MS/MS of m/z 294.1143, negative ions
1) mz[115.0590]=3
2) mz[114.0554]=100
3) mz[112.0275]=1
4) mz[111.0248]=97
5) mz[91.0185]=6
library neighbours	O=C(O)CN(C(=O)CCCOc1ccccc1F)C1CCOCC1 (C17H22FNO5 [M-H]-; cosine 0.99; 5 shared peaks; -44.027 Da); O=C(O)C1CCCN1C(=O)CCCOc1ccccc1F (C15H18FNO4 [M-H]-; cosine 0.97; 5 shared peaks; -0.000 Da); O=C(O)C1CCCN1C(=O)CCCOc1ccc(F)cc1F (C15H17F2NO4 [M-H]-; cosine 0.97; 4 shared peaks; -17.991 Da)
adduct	[M-H]-
neutral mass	295.1220
formula	C15H18FNO4
smiles	O=C(O)C1CCCN1C(=O)CCCOc1cccc(F)c1
instrument	Bruker timsTOF Pro 2
collision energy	40 eV
ccs	239.4
